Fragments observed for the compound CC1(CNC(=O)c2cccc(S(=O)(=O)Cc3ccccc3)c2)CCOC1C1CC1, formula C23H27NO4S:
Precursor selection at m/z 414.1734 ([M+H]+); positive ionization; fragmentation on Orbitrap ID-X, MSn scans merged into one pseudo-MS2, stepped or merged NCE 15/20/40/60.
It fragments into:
65.0385|13 "C5H5+"
76.0307|22 "C6H4+"
91.0542|92 "C7H7+"
93.0698|19 "C7H9+"
104.0256|29 "C7H4O+"
109.1011|18 "C8H13+"
121.1011|38 "C9H13+"
143.0161|14 "C6H7O2S+"
153.0005|74 "C7H5O2S+"
259.0425|100 "C14H11O3S+"
288.0693|22 "C15H14NO3S+"
414.1735|20 "C23H28NO4S+"
